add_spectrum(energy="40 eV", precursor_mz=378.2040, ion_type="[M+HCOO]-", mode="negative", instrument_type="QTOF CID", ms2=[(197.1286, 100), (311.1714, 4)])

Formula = C18H27N3O3
Precursor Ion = C19H28N3O5-
Smiles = c1cc(N2CC(C(=O)NCCN(CC)CC)CC2=O)ccc1OC
